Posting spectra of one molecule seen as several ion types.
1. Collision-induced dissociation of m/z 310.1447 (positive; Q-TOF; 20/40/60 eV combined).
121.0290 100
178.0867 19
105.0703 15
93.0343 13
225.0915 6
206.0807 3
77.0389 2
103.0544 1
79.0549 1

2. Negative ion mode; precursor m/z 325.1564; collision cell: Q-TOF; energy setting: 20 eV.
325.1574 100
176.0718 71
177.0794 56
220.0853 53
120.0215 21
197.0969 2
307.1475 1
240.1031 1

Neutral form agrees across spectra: 326.1640 from 310.1447 as [M+H-NH3]+; 326.1637 from 325.1564 as [M-H]-.
{"formula": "C19H22N2O3", "fragments": "from the [M-H]- precursor, 220.0853 C11H12N2O3-, 177.0794 C10H11NO2-, 176.0718 C10H10NO2-, 120.0215 C7H4O2-", "smiles": "CC(Oc1ccc(C(=O)NC(C)(C)C(N)=O)cc1)c1ccccc1"}
